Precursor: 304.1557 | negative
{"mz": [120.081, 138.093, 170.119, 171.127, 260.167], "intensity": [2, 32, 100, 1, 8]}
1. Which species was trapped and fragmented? [M-H]-
2. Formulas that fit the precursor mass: C17H23NO4 (+0.9 ppm), C10H23N7O2S (-1.4 ppm), C10H20FN7O3 (+5.9 ppm), C7H22ClF2N9 (-8.2 ppm), C17H24ClN3 (-9.5 ppm); 18 CHNOPSFCl formulas within 10 ppm
3. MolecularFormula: C17H23NO4
4. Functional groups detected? carboxylic acid; amide; methoxy; benzene ring
5. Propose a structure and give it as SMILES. COC(C(=O)NCc1ccc(C(=O)O)cc1)C1CCCCC1
6. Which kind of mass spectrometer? Bruker timsTOF Pro 2
7. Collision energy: 40 eV
8. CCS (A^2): 191.0
